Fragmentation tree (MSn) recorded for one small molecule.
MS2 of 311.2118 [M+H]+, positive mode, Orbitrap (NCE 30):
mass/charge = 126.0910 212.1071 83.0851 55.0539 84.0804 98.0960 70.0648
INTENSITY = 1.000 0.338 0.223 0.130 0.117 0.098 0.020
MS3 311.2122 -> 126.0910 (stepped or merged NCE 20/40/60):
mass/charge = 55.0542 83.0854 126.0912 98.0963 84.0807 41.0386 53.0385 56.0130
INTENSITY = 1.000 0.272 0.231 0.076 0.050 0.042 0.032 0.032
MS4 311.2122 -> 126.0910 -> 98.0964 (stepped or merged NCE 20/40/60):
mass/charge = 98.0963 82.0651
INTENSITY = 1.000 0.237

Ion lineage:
C20H27N2O+ -(C13H15N)-> C7H12NO+ -(CO)-> C6H12N+
Question: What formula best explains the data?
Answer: C20H26N2O
Question: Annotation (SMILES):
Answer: c1c(-c2ccc(C)cc2)cc(C(=O)N2CCCC(C)C2)n1CC
Question: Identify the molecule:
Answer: 1-[1-ETHYL-4-(4-METHYLPHENYL)-1H-PYRROLE-2-CARBONYL]-3-METHYLPIPERIDINE
